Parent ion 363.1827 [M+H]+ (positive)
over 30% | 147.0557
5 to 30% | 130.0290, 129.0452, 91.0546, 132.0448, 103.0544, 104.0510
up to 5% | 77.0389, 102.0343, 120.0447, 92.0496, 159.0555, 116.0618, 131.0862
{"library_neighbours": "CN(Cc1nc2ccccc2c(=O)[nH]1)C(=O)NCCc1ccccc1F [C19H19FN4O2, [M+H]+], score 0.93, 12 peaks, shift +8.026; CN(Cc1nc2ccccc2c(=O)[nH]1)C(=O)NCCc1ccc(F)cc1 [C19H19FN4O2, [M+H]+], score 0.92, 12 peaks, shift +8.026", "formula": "C21H22N4O2", "fragments": "147.0557 C8H7N2O+; 130.0290 C8H4NO+; 129.0452 C8H5N2+; 103.0544 C8H7+; 91.0546 C7H7+", "rdbe": "13", "smiles": "CN(Cc1nc2ccccc2c(=O)[nH]1)C(=O)NCC1(c2ccccc2)CC1", "name": "1-methyl-1-[(4-oxo-3,4-dihydroquinazolin-2-yl)methyl]-3-[(1-phenylcyclopropyl)methyl]urea", "instrument": "Bruker timsTOF Pro 2", "collision_energy": "60 eV", "ccs": "186.6"}
